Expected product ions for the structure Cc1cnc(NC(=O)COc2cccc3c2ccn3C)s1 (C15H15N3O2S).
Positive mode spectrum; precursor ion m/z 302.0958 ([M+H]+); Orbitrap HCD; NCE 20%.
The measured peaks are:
(302.096 17)
(284.086 2)
(188.071 29)
(160.076 15)
(156.035 6)
(155.027 22)
(148.075 3)
(147.068 3)
(146.060 2)
(127.032 6)
(115.032 100)
(114.024 4)
(62.018 7)
